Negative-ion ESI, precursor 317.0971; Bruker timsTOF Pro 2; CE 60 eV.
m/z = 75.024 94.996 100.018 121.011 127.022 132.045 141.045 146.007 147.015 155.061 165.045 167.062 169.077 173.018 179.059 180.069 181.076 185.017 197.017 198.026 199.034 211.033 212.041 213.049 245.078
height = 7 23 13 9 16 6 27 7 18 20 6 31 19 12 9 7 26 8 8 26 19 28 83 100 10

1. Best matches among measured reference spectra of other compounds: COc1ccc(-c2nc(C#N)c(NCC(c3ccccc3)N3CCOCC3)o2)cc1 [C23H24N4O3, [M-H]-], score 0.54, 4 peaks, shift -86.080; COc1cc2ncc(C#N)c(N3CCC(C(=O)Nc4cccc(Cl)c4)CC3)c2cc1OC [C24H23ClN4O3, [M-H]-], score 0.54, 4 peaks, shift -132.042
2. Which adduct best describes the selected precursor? [M-H]-
3. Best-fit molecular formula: C16H18N2O3S
4. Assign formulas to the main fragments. 213.049 C12H9N2S-, 212.041 C12H8N2S-, 211.033 C12H7N2S-, 198.026 C11H6N2S-, 94.996 C5H3S-
5. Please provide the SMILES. COCc1csc(C=Cc2ncc(C(=O)O)c(C(C)C)n2)c1
